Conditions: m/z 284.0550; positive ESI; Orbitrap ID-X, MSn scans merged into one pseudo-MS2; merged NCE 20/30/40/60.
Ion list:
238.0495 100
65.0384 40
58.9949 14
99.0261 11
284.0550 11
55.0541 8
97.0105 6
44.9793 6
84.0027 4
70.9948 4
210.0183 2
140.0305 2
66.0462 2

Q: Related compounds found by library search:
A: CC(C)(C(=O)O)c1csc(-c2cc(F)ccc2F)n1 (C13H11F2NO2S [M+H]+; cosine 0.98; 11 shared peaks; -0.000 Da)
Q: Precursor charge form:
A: [M+H]+
Q: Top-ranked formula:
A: C13H11F2NO2S
Q: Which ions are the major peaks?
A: 238.0495 C12H10F2NS+, 55.0541 C4H7+
Q: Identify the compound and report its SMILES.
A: c1(-c2nc(C(C)(C)C(=O)O)cs2)c(F)cccc1F
